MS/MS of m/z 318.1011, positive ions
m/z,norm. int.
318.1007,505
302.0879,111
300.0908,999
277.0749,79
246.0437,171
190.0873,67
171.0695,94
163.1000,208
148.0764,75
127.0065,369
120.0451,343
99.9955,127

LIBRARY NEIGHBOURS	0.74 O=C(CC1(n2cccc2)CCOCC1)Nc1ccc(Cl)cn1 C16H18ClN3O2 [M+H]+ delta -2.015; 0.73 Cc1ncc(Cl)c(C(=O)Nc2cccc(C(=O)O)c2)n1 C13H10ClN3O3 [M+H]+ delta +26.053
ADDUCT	[M+H]+
CANDIDATE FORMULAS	C16H16ClN3O2 (+2.3 ppm), C12H9F2N9 (-3.4 ppm), C9H21ClN3O5P (+9.7 ppm), C14H15ClF3N3 (+10.0 ppm); 56 CHNOPSFCl formulas within 10 ppm
FORMULA	C16H16ClN3O2
FRAGMENTS	300.0908 C16H15ClN3O+, 246.0437 C12H9ClN3O+, 190.0873 C11H12NO2+, 148.0764 C9H10NO+, 127.0065 C5H4ClN2+, 120.0451 C7H6NO+
GROUPS	amide; benzene ring; pyrimidine; aryl chloride
SMILES	Cc1ncc(Cl)c(C(=O)N2CC(C)(C)Oc3ccccc32)n1
NAME	4-(5-chloro-2-methylpyrimidine-4-carbonyl)-2,2-dimethyl-3,4-dihydro-2H-1,4-benzoxazine
INSTRUMENT	Bruker timsTOF Pro 2
COLLISION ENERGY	20/40/60 eV combined
CCS	167.9
